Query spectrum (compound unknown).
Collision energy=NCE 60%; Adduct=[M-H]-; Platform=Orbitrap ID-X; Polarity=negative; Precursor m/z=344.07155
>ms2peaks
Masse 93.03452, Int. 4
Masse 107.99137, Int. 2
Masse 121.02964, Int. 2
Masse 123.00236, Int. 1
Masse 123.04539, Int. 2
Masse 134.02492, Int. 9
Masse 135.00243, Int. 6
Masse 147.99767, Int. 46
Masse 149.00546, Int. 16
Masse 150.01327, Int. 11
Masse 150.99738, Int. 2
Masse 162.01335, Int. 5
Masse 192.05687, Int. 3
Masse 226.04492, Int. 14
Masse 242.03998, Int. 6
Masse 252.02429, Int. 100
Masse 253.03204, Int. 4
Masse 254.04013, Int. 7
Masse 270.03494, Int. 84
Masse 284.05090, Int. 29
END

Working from [M-H]-: M = 344.07155 + 1.0073 = 345.0788 Da.
Mass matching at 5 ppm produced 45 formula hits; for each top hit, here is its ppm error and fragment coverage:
C10H14F3N3O7 +1.3 ppm, 95%
C16H15N3O4S +1.4 ppm, 100%
C11H16ClN7O2S +3.9 ppm, 95%
In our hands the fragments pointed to C16H15N3O4S: +1.4 ppm, RDBE 11.
The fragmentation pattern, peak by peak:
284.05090 C14H10N3O2S-, loss of C2H4O2
270.03494 C13H8N3O2S-, loss of C3H6O2
252.02429 C13H6N3OS-, loss of C3H8O3
149.00546 C6H3N3S-, loss of C10H11O4
147.99767 C6H2N3S-, loss of C10H12O4
For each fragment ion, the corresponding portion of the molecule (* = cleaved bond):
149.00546 *Nc1ncnc2c(*)csc12
147.99767 *Nc1ncnc2c(*)csc12
Taken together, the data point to c1cc(OC)cc(OC)c1CNc1ncnc2c(C(=O)O)csc12 (C16H15N3O4S).
